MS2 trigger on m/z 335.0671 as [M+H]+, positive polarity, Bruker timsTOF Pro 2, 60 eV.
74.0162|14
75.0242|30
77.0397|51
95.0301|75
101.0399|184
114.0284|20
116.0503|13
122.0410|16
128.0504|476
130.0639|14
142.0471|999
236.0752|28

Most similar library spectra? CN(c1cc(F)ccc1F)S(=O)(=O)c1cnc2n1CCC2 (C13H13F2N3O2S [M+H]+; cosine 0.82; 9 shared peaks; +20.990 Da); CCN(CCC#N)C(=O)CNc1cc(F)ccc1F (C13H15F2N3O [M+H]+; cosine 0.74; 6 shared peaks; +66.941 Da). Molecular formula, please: C16H12F2N2O2S. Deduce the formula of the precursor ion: C16H13F2N2O2S+. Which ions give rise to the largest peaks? 142.0471 C7H6F2N+. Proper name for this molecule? N-(2,5-difluorophenyl)-N-methylquinoline-8-sulfonamide. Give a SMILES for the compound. S(=O)(=O)(c1cccc2cccnc12)N(C)c1cc(F)ccc1F.
